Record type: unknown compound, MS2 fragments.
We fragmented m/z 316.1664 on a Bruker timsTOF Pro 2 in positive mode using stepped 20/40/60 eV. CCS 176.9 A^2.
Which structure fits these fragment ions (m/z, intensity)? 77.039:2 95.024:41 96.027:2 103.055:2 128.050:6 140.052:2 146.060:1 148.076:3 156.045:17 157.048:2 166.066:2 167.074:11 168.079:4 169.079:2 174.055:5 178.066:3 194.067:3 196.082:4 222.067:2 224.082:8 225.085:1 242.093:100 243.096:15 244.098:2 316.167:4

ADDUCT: [M+H]+
FORMULA: C17H21N3O3
NAME: methyl 3-ethyl-2-[1-(propan-2-yl)-1H-pyrazole-5-amido]benzoate
SMILES: CCc1cccc(C(=O)OC)c1NC(=O)c1ccnn1C(C)C
